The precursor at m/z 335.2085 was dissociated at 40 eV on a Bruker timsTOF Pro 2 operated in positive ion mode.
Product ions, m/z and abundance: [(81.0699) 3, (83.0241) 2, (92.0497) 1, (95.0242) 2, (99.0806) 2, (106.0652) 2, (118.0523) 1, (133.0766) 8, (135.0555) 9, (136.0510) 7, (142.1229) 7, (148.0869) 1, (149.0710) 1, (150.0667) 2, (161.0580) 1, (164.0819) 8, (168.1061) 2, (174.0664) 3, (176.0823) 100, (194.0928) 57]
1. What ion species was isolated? [M+H]+
2. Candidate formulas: C14H27FN4O4 (-1.2 ppm), C17H26N4O3 (+2.2 ppm), C10H23FN10O2 (+6.8 ppm); 20 CHNOPSFCl formulas within 10 ppm
3. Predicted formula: C17H26N4O3
4. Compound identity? N-[1-methyl-3-(oxolan-2-yl)-1H-pyrazol-5-yl]-6-oxa-9-azaspiro[4.5]decane-9-carboxamide
5. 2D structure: Cn1nc(C2CCCO2)cc1NC(=O)N1CCOC2(CCCC2)C1
